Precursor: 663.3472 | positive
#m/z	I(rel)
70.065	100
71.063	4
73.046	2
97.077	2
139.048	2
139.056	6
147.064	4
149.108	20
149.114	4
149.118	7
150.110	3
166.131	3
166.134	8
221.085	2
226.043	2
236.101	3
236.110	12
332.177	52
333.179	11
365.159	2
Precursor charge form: [2M+H]+
Molecular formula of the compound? C18H22FN3O2
Do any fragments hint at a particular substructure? 70.065 = pyrrolinium (proline/pyrrolidine immonium)
Candidate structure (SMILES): COc1ccc(CC(=O)N2CCCC2c2c(C)n[nH]c2C)cc1F
Instrument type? Bruker timsTOF Pro 2
Which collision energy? 60 eV
Collision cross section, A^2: 240.3
